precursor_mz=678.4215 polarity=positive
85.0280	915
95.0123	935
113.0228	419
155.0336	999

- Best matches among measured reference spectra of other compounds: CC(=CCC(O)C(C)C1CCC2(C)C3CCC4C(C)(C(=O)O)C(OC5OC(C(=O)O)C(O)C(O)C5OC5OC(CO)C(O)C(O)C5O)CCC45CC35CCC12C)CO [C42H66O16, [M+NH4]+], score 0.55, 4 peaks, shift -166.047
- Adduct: [M+NH4]+
- Candidate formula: C37H56O10
- Which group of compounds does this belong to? Lipids and lipid-like molecules / Prenol lipids
- NP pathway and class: Terpenoids; Triterpenoids
- What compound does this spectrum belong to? gypsogenin-3-O-glucuronide
- Elucidated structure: COC(=O)C1OC(OC2CCC3(C)C(CCC4(C)C3CC=C3C5CC(C)(C)CCC5(C(=O)O)CCC34C)C2(C)C=O)C(O)C(O)C1O
- MS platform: Orbitrap ID-X
- Which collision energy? NCE 60%
